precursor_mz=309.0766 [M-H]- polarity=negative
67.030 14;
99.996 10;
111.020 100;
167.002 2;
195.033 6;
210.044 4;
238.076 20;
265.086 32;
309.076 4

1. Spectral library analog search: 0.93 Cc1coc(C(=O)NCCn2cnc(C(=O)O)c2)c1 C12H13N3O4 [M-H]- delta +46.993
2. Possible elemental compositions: C16H16F2O2S (-0.1 ppm), C10H15F5O5 (-0.3 ppm), C10H18N2O7S (+1.3 ppm), C13H15ClN4O3 (+2.0 ppm), C11H19FN2O3S2 (+5.7 ppm); 64 CHNOPSFCl formulas within 10 ppm
3. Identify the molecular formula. C13H15ClN4O3
4. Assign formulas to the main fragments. 265.086 C12H14ClN4O-; 111.020 C4H3N2O2-; 67.030 C3H3N2-
5. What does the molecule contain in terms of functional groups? carboxylic acid; amide; imidazole; aryl chloride
6. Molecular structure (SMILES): CCn1cc(Cl)cc1C(=O)NCCn1cnc(C(=O)O)c1
7. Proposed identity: 1-{2-[(4-chloro-1-ethyl-1H-pyrrol-2-yl)formamido]ethyl}-1H-imidazole-4-carboxylic acid
8. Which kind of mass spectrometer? Bruker timsTOF Pro 2
9. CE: 20/40/60 eV combined
10. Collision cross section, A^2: 172.7
